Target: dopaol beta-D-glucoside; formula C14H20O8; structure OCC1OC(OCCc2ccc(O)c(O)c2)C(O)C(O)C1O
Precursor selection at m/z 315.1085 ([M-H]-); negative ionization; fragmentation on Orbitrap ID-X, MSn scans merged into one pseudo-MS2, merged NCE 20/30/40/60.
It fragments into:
Product m/z | RelativeIntensity | assignment
---: | ---: | ---:
55.0188 | 19 | C3H3O-
59.0135 | 39 | C2H3O2-
71.0135 | 11 | C3H3O2-
89.0241 | 15 | C3H5O3-
101.0241 | 14 | C4H5O3-
134.0373 | 20 | C8H6O2-
135.0450 | 100 | C8H7O2-
315.1070 | 43 | C14H19O8-
